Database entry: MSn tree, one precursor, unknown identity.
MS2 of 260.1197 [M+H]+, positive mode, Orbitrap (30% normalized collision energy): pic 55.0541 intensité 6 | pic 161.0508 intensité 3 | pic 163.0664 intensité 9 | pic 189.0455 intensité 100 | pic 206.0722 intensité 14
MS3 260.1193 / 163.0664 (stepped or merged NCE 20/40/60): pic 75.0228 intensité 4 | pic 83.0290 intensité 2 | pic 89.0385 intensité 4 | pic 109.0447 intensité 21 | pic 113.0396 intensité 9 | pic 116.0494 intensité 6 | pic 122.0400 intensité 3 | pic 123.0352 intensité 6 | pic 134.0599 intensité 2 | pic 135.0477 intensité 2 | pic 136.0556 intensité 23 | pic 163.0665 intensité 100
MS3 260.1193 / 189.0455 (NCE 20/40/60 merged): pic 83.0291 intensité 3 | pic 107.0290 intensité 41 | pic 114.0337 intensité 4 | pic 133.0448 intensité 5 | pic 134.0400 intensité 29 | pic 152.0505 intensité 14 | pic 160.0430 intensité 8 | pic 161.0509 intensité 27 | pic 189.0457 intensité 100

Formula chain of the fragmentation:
C14H15FN3O+, minus C5H7NO gives C9H8FN2+
C14H15FN3O+, minus C4H9N gives C10H6FN2O+
{"formula": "C14H14FN3O", "smiles": "O=C(NCC1CC1)c1cc(-c2ccn[nH]2)ccc1F"}
